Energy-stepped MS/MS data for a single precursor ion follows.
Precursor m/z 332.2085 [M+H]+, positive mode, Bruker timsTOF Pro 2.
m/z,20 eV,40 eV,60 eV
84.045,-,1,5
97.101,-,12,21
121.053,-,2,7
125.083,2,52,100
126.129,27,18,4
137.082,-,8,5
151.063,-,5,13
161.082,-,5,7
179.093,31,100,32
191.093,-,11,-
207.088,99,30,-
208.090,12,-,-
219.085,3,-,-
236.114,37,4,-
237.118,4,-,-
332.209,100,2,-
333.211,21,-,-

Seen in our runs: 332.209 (C17H26N5O2+) tops the low-energy scan, 125.083 (C5H9N4+) tops the high-energy scan.
FRAGMENTS	236.114 C10H14N5O2+; 207.088 C9H11N4O2+; 191.093 C9H11N4O+; 179.093 C8H11N4O+; 151.063 C6H7N4O+; 126.129 C8H16N+; 125.083 C5H9N4+; 97.101 C7H13+
FORMULA	C17H25N5O2
SMILES	CC1CCC(N2CC(C(=O)Nc3nncn3C3CC3)CC2=O)CC1
